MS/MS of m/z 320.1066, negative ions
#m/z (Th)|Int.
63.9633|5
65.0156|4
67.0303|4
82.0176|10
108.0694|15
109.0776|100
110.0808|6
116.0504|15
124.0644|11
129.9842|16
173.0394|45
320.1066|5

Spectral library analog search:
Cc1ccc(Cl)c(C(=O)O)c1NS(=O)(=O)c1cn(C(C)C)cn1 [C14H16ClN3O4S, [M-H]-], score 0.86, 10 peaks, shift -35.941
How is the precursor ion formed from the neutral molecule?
[M-H]-
Exact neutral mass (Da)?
321.1147
What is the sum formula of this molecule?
C15H19N3O3S
Which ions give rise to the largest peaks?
129.9842 C3H2N2O2S-; 116.0504 C8H6N-; 109.0776 C6H9N2-
functional_groups:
alcohol, aniline nitrogen, sulfonamide, benzene ring, imidazole
Enter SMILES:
CC(C)n1cnc(S(=O)(=O)Nc2ccccc2C=CCO)c1
Instrument:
Bruker timsTOF Pro 2
Energy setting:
40 eV
CCS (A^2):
178.1
